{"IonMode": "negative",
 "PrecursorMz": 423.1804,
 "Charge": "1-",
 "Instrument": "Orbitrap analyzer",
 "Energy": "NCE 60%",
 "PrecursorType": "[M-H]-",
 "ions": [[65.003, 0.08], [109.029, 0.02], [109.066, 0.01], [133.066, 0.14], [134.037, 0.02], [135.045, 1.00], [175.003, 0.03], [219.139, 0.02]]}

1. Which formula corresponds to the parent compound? C25H28O6
2. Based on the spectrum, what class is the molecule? Flavonoids / Flavans
3. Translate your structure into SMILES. CC(C)=CCc1c(O)c(CC=C(C)C)c2c(c1O)C(=O)CC(c1cc(O)cc(O)c1)O2
4. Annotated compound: Monotesone B
5. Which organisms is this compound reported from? Monotes engleri
